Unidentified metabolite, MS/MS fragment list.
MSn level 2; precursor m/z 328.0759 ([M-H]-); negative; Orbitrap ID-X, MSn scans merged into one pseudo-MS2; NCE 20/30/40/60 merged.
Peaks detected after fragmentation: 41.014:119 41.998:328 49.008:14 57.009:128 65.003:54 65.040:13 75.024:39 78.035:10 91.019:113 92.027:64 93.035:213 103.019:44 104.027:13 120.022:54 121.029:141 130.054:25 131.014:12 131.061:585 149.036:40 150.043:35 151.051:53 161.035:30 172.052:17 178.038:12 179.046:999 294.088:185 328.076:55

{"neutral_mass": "329.0834", "precursor_ion": "C16H14N3O3S-", "diagnostic_ions": "41.998 = cyanate", "formula": "C16H15N3O3S", "groups": "amide, aniline nitrogen, benzene ring", "smiles": "Cc1cccc(NC(=S)NNC(=O)c2ccc3c(c2)OCO3)c1"}
